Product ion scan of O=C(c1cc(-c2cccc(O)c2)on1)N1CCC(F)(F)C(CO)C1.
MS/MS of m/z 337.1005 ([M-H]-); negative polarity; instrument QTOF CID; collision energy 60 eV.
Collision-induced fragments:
strong (>30%): 92.027 117.022 131.037 159.034
medium (5-30%): 65.999 89.027 93.035 142.029
weak (<5%): 114.033 158.023 186.019 186.022
Ion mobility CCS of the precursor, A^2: 181.1
